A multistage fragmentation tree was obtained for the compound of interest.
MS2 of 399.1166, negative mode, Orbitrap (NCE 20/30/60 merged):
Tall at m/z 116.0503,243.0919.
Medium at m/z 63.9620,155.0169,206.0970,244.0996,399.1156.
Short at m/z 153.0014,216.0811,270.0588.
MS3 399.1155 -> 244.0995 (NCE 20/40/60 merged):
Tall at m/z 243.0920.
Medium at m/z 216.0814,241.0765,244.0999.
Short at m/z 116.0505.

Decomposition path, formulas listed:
C24H19N2O2S- -(C7H7O2S)-> C17H12N2-
Q: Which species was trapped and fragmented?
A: [M-H]-
Q: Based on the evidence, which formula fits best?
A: C24H20N2O2S
Q: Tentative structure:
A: O=S(=O)(Cc1ccccc1)N1C=Cc2ccccc2C1c1c[nH]c2ccccc12
Q: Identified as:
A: IBR2
